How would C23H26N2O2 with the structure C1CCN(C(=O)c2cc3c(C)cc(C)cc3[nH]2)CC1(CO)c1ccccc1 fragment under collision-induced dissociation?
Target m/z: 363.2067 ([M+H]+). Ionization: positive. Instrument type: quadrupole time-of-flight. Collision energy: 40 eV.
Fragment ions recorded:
- LARGE (> 30 %): 172.0766
- MEDIUM (5–30 %): 192.1389, 174.1287, 144.0815, 129.0705, 117.0704, 91.0548
- SMALL (≤ 5 %): 200.1077, 82.0658
